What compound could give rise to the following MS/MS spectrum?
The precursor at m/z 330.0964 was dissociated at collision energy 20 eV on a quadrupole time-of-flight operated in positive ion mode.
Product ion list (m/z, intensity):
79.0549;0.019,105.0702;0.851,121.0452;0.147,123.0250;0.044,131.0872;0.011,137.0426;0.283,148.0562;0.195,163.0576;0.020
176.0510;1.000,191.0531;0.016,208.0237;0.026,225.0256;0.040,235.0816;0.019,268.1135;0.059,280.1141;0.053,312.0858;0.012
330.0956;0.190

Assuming [M+H]+, subtracting the adduct gives 330.0964 - 1.0073 = 329.0891 Da for the neutral.
Neutral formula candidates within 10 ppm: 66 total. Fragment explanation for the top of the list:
C9H18F2N5O2PS +1.3 ppm, 100%
C18H16FNO2S +1.7 ppm, 100%
C15H17F2NO3S -1.8 ppm, 100%
C8H14F3N7O2S +2.9 ppm, 100%
C10H15N7O4S -4.6 ppm, 100%
Coverage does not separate C18H16FNO2S from C10H15N7O4S; the formula is C18H16FNO2S (+1.7 ppm, RDBE 11).
Explaining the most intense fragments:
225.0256 C10H8FNO2S+, loss of C8H9
176.0510 C10H7FNO+, loss of C8H10OS
148.0562 C9H7FN+, loss of C9H10O2S
105.0702 C8H9+, loss of C10H8FNO2S
Interpreted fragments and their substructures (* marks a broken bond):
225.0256 *S(=O)Cc1coc(-c2ccc(F)cc2)n1
176.0510 *Cc1coc(-c2ccc(F)cc2)n1
105.0702 *Cc1cccc(C)c1
Pretty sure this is 2-(4-fluorophenyl)-4-{[(3-methylphenyl)methanesulfinyl]methyl}-1,3-oxazole, C18H16FNO2S, SMILES Cc1cccc(CS(=O)Cc2coc(-c3ccc(F)cc3)n2)c1.
